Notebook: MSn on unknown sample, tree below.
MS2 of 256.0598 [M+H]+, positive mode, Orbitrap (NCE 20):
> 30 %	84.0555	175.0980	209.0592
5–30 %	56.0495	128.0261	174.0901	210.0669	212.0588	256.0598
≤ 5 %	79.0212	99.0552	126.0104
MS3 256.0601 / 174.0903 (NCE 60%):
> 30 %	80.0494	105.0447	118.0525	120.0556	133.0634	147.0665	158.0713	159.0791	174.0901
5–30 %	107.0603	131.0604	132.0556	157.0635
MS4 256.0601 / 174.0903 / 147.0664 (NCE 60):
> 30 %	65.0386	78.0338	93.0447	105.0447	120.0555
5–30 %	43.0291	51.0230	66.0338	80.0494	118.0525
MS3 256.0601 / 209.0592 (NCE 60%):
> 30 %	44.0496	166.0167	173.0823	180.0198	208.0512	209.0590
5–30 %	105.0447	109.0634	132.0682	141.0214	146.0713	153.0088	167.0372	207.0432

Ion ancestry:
C9H11ClN5O2+, minus ClHNO2 gives C9H10N4+, minus C2H3 gives C7H7N4+
C9H11ClN5O2+, minus HNO2 gives C9H10ClN4+
{"formula": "C9H10ClN5O2", "class": "Organic nitrogen compounds > Organonitrogen compounds > Guanidines", "smiles": "O=[N+]([O-])NC1=NCCN1Cc1ccc(Cl)nc1", "name": "Imidacloprid"}
